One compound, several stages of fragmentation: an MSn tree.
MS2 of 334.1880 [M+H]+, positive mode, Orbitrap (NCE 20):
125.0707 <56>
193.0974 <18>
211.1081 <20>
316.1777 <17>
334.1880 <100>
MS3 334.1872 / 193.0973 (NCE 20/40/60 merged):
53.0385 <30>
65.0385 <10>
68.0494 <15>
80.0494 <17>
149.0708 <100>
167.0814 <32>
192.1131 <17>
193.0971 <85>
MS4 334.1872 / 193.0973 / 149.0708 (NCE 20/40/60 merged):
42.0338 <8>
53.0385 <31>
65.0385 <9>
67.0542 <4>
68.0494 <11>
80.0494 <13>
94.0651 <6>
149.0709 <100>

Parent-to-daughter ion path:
C16H24N5O3+, minus C6H11N3O gives C10H13N2O2+, minus C2H4O gives C8H9N2O+
Assigned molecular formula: C16H23N5O3
Best-matching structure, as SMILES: Cn1nc(C(=O)NCCC2C(=O)NN=C2C)c2c1C(C)OC(C)C2
